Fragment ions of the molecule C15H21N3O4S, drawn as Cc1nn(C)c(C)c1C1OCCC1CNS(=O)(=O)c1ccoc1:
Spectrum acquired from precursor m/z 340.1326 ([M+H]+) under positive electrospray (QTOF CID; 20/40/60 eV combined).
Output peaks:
Peak m/z: 130.981 160.007 340.133 111.092 83.050 230.049 181.134 83.014
INTENSITY: 1000 492 355 282 115 105 77 62
ion: [C4H3O3S+] [C5H6NO3S+] [C15H22N3O4S+] [C6H11N2+] [C5H7O+] [C9H12NO4S+] [C10H17N2O+] -
